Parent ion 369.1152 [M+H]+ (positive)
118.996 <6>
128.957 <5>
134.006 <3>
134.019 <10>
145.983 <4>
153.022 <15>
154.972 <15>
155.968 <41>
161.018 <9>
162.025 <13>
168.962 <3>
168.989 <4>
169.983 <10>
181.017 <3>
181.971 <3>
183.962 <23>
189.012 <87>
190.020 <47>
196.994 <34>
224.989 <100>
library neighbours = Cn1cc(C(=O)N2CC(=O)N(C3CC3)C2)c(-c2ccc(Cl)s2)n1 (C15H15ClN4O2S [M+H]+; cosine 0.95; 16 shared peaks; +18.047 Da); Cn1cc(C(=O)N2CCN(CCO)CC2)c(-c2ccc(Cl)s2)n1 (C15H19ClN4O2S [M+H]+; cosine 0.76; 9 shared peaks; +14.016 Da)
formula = C16H21ClN4O2S
fragments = 224.989 C9H6ClN2OS+; 196.994 C8H6ClN2S+; 189.012 C9H5N2OS+; 181.971 C7H3ClN2S+; 162.025 C8H6N2S+; 161.018 C8H5N2S+
smiles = n1c(-c2ccc(Cl)s2)c(C(=O)N2CCN(CCO)C(C)C2)cn1C
instrument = Bruker timsTOF Pro 2
collision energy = 60 eV
ccs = 182.9
